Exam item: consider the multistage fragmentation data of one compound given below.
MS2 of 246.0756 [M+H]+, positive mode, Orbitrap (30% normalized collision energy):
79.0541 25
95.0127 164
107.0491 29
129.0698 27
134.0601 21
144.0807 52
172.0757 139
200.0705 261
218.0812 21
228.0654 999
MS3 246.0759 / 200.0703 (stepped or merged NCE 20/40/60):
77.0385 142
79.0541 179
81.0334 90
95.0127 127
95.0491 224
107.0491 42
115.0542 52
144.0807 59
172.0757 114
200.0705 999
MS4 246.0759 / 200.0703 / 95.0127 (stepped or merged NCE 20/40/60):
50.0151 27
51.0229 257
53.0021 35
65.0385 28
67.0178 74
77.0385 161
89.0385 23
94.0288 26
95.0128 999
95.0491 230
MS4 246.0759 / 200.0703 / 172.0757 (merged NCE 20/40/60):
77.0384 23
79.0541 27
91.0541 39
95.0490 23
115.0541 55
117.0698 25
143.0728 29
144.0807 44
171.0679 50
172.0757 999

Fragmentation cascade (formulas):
C13H12NO4+, minus CH2O2 gives C12H10NO2+, minus C7H7N gives C5H3O2+
C13H12NO4+, minus CH2O2 gives C12H10NO2+, minus CO gives C11H10NO+
- Molecular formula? C13H11NO4
- Identify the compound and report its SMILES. Cc1ccc(C(=O)O)cc1NC(=O)c1ccco1
